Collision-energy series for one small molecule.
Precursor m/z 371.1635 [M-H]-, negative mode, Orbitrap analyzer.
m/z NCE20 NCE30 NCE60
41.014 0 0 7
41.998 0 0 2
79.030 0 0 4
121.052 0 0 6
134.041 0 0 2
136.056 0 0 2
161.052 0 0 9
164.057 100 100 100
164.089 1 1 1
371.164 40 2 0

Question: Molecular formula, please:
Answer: C18H21FN6O2
Question: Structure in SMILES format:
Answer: Cn1ncc2c(=O)[nH]c(NCC(c3ccc(F)cc3)N3CCOCC3)nc21
